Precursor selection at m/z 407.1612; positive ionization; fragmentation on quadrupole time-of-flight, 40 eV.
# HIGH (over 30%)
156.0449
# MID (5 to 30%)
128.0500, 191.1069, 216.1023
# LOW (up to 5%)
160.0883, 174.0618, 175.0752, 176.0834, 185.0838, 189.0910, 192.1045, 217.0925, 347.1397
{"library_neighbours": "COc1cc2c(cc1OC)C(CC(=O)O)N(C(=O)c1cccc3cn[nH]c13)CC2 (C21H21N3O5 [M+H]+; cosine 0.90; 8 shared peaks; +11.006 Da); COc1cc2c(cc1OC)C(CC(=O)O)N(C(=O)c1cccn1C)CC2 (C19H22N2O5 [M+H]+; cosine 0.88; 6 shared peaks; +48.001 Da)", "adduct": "[M+H]+", "candidate_formulas": "C24H26N2S2 (+0.4 ppm), C13H26ClF3N6OS (+2.4 ppm), C23H22N2O5 (+2.6 ppm), C12H24ClN10O2P (+7.2 ppm), C17H27FN2O6S (-8.5 ppm); 160 CHNOPSFCl formulas within 10 ppm", "formula": "C23H22N2O5", "precursor_ion": "C23H23N2O5+", "fragments": "216.1023 C13H14NO2+; 191.1069 C12H15O2+; 160.0883 C11H12O+; 156.0449 C10H6NO+; 128.0500 C9H6N+", "smiles": "c12cc(OC)c(OC)cc1CCN(C(=O)c1cccc3cccnc13)C2CC(=O)O"}
